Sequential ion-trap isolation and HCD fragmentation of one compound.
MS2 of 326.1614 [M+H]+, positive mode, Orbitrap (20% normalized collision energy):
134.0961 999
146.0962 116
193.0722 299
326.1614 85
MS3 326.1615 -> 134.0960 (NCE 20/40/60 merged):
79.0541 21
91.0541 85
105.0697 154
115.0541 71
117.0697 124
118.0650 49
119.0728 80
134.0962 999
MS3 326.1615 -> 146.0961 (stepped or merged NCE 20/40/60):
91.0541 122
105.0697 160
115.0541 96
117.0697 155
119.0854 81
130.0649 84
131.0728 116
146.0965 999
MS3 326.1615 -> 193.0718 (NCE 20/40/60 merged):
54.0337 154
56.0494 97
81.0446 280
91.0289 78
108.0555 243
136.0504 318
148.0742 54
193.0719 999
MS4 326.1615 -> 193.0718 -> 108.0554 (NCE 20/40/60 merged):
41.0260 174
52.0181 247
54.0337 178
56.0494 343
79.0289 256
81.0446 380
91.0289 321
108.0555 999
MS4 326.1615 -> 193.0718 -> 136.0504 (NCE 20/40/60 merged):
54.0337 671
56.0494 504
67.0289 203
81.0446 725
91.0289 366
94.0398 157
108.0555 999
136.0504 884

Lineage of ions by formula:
C17H20N5O2+ -(C8H8N4O2)-> C9H12N+
C17H20N5O2+ -(C7H8N4O2)-> C10H12N+
C17H20N5O2+ -(C9H11N)-> C8H9N4O2+ -(C2H3NO)-> C6H6N3O+
Q: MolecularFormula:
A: C17H19N5O2
Q: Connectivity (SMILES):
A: Cn1c(=O)c2[nH]c(CN3CCc4ccccc4C3)nc2n(C)c1=O
